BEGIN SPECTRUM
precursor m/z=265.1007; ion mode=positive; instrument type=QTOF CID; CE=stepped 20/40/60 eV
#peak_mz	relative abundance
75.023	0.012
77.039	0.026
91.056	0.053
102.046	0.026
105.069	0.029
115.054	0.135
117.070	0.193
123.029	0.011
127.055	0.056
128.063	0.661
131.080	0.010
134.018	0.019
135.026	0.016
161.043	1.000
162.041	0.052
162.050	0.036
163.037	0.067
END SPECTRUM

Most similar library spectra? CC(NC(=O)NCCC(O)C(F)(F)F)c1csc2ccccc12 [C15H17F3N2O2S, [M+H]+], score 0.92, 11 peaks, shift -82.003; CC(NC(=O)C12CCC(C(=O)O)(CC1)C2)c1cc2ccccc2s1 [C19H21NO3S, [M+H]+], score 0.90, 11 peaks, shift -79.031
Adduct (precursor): [M+H]+
Possible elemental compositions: C11H10F2N6 (-0.3 ppm), C13H16N2O2S (+0.7 ppm), C10H18Cl2N4 (+9.7 ppm), C11H15F3N2S (+9.9 ppm); 25 CHNOPSFCl formulas within 10 ppm
Composition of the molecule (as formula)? C13H16N2O2S
Determine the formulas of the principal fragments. 162.050 C10H10S+; 161.043 C10H9S+
Do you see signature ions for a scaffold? 77.039 = phenyl
Assigned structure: CC(NC(=O)NCCO)c1csc2ccccc12
Name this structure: 1-[1-(1-benzothiophen-3-yl)ethyl]-3-(2-hydroxyethyl)urea
